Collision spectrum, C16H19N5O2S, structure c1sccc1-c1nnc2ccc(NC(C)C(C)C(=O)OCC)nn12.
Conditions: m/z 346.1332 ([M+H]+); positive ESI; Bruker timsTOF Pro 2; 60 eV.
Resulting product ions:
79.030 9;
80.014 7;
80.050 13 C5H6N+;
98.006 6;
107.061 4;
110.006 19;
125.017 22;
174.026 4;
203.039 100 C9H7N4S+;
218.050 12 C9H8N5S+;
244.029 22;
244.066 28 C11H10N5S+
